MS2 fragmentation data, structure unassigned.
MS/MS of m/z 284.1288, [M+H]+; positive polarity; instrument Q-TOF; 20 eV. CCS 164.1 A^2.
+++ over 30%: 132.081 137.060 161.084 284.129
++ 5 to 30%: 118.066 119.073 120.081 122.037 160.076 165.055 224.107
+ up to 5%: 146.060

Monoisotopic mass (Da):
283.1208
Q: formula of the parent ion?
C17H18NO3+
Give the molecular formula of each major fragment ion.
224.107 C15H14NO+, 161.084 C10H11NO+, 160.076 C10H10NO+, 137.060 C8H9O2+, 132.081 C9H10N+, 120.081 C8H10N+, 119.073 C8H9N+, 118.066 C8H8N+
Interpret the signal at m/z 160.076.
C10H10NO+
Product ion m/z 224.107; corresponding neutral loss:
C2H4O2
What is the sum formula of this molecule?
C17H17NO3
Double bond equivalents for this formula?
10
List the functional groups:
amide, methoxy, benzene ring
Annotated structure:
COc1ccccc1OCC(=O)N1CCc2ccccc21
